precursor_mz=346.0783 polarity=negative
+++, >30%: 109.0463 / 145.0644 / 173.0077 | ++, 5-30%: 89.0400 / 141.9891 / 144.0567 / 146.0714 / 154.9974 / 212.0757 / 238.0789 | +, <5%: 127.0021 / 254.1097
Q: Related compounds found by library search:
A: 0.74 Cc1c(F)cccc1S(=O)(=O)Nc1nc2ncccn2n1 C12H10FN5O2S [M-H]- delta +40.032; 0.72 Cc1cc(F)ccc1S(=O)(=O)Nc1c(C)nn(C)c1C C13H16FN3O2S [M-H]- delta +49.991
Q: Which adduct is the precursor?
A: [M-H]-
Q: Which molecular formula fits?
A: C15H14FN5O2S
Q: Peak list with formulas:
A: 173.0077 C7H6FO2S-, 154.9974 C7H4FOS-, 144.0567 C8H6N3-, 109.0463 C7H6F-, 89.0400 C7H5-
Q: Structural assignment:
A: Cc1ccc(-n2cnnn2)cc1NS(=O)(=O)c1cccc(F)c1C
Q: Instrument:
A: Bruker timsTOF Pro 2
Q: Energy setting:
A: 40 eV
Q: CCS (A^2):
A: 173.2
